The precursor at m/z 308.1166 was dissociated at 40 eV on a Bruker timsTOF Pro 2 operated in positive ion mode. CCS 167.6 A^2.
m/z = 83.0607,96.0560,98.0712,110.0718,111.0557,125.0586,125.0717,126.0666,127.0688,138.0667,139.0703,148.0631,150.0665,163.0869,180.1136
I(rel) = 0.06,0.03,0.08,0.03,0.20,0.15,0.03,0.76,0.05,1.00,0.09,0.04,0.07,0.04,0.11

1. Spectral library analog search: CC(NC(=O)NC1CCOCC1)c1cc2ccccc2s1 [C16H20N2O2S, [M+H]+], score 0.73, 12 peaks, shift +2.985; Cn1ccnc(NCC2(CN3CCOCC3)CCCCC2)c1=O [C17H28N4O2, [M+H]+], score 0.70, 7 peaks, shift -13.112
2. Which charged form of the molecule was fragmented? [M+H]+
3. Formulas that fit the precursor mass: C15H18ClN3O2 (+1.9 ppm), C7H16F3N5O5 (-3.4 ppm), C11H11F2N9 (-4.0 ppm), C8H14F5N5O2 (+8.3 ppm); 42 CHNOPSFCl formulas within 10 ppm
4. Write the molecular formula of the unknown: C15H18ClN3O2
5. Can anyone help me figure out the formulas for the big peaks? 180.1136 C9H14N3O+; 138.0667 C6H8N3O+; 126.0666 C5H8N3O+; 111.0557 C5H7N2O+; 98.0712 C4H8N3+
6. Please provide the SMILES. CCC(CNc1nccn(C)c1=O)Oc1ccccc1Cl
